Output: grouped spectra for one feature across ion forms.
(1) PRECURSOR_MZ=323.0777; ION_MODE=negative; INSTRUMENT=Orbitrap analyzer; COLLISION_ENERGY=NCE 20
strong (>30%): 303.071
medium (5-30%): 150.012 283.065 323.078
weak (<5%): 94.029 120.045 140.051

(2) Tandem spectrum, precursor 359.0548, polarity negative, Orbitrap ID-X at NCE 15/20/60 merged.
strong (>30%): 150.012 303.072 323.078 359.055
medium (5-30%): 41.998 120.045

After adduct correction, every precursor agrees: 324.0850 from 323.0777 as [M-H]-, 324.0854 from 359.0548 as [M+Cl]-.
1. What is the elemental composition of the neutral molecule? C14H14F2N4OS
2. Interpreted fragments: from the [M-H]- precursor, 303.071 C14H12FN4OS-, 283.065 C14H11N4OS-, 150.012 C6H4N3S-, 120.045 C7H6NO-, 94.029 C5H4NO-
3. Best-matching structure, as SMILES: O=C(NC1CN(c2ncnc3ccsc23)C1)C1CC(F)(F)C1
